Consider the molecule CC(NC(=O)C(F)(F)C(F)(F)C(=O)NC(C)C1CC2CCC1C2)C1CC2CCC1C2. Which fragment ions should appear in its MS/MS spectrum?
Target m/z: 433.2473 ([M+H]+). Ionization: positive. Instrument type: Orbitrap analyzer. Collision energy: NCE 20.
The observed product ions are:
```
  mz:67.0540 | height:3 | id:C5H7+
  mz:81.0695 | height:27 | id:C6H9+
  mz:123.1165 | height:100 | id:C9H15+
  mz:149.0594 | height:5
  mz:189.0280 | height:20 | id:C4H5F4N2O2+
  mz:310.1428 | height:4
  mz:311.1379 | height:90 | id:C13H19F4N2O2+
  mz:311.1802 | height:3
  mz:433.2479 | height:100 | id:C22H33F4N2O2+
```
